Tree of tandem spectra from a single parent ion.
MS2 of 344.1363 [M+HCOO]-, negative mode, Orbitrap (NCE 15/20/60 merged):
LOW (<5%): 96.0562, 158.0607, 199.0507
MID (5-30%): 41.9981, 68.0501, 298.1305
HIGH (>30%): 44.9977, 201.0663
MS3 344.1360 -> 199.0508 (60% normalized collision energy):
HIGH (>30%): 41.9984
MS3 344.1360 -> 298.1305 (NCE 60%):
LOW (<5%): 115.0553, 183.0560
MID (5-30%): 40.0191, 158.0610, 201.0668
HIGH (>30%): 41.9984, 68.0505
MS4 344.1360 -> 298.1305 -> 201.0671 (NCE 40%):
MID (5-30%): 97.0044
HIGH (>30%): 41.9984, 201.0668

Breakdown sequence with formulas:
C16H18N5O4- -(CH2O2)-> C15H16N5O2- -(C4H7N3)-> C11H9N2O2-
Formula	C15H17N5O2
Smiles	CCn1nncc1C(=O)N1Cc2ccccc2CC1C(N)=O
